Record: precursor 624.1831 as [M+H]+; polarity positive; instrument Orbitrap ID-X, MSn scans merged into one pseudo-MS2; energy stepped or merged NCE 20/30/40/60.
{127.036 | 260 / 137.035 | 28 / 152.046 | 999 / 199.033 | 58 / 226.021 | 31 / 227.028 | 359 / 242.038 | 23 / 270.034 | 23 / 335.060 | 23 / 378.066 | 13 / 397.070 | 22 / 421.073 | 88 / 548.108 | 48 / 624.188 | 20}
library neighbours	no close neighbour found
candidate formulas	C29H27F2N7O5S (-0.7 ppm), C28H37ClF3NO5S2 (+0.7 ppm), C21H28F3N9O8S (+3.9 ppm); 423 CHNOPSFCl formulas within 5 ppm
formula	C29H27F2N7O5S
smiles	O=c1c2c(CN(C)C)c(-c3ccc(NC(=O)NOC)cc3)sc2n(Cc2c(F)cccc2F)c(=O)n1-c1ccc(OC)nn1
name	Relugolix
